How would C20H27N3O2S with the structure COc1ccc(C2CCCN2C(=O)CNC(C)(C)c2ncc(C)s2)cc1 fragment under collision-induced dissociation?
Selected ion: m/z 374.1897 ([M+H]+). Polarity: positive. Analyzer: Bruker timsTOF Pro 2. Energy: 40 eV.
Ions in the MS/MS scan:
275.1768	12
235.1448	2
178.1236	7
161.0970	50
140.0538	100
127.0873	3
73.0111	3
70.0657	4
CCS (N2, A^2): 188.7
